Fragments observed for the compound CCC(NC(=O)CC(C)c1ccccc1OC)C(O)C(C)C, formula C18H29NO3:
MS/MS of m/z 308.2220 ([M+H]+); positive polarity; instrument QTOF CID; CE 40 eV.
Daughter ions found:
Big peaks [above 30% of base peak]: 135.0810
Mid-size peaks [5-30%]: 105.0702 114.1282
Small peaks [below 5%]: 72.0810 79.0546 103.0546 120.0574 121.0650 190.0504
CCS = 171.7
